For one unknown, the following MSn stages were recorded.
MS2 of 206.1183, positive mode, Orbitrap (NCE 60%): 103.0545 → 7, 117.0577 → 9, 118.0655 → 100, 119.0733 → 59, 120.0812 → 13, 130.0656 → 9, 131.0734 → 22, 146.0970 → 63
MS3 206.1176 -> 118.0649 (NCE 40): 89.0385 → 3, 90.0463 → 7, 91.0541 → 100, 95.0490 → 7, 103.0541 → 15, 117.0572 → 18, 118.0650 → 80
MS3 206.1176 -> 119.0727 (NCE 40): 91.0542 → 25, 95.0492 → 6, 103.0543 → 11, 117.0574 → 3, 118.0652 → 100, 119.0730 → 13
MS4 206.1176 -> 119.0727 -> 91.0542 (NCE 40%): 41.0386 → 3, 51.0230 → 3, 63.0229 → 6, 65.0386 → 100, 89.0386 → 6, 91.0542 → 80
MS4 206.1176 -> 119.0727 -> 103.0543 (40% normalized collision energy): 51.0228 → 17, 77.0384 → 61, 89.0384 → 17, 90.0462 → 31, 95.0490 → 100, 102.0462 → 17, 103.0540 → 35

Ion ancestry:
C12H16NO2+ -(C4H8O2)-> C8H8N+
C12H16NO2+ -(C4H7O2)-> C8H9N+ -(CH2N)-> C7H7+
C12H16NO2+ -(C4H7O2)-> C8H9N+ -(H2N)-> C8H7+
By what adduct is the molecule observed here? [M+H]+
Formula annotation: C12H15NO2
Any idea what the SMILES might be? CC(CC(=O)O)N1CCc2ccccc21
